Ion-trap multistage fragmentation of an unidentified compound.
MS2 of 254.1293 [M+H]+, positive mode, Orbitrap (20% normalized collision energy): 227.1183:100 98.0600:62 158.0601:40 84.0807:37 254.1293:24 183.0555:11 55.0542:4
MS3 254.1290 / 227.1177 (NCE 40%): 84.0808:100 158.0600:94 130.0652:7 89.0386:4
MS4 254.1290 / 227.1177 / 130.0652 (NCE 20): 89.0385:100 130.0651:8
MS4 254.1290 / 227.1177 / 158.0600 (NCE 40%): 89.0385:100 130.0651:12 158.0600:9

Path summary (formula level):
C15H16N3O+, minus CHN gives C14H15N2O+, minus C5H7NO gives C9H8N+
C15H16N3O+, minus CHN gives C14H15N2O+, minus C4H7N gives C10H8NO+
- Formula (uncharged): C15H15N3O
- Any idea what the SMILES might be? N#CCn1c(C(=O)N2CCCC2)cc2ccccc21
